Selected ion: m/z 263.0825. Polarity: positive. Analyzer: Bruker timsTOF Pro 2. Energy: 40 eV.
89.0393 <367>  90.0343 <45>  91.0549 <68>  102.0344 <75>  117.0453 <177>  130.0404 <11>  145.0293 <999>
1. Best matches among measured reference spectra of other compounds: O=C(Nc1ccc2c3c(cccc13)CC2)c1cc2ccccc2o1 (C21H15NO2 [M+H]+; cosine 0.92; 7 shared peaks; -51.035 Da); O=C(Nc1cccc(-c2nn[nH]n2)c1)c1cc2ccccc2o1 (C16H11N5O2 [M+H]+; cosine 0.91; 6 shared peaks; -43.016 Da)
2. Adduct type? [M+H]+
3. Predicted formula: C16H10N2O2
4. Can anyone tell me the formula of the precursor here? C16H11N2O2+
5. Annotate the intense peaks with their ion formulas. 145.0293 C9H5O2+; 117.0453 C7H5N2+; 89.0393 C7H5+
6. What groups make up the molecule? amide; nitrile; benzene ring; furan
7. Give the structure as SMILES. N#Cc1cccc(NC(=O)c2cc3ccccc3o2)c1
